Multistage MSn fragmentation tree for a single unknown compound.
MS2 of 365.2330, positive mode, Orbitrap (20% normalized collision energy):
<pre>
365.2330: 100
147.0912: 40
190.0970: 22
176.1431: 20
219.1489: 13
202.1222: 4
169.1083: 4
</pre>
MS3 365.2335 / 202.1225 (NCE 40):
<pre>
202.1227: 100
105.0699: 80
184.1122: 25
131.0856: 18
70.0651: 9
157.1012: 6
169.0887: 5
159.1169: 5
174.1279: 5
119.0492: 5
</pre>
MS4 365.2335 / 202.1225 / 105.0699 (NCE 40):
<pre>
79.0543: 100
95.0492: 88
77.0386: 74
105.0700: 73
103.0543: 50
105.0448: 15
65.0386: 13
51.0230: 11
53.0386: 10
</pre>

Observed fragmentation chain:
C22H29N4O+, minus C9H13N3 gives C13H16NO+, minus C5H7NO gives C8H9+
Precursor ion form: [M+H]+
Formula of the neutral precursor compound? C22H28N4O
Translate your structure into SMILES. Cc1ccc(CC2CCCN2C(=O)NC2CCCc3nc(C)ncc32)cc1
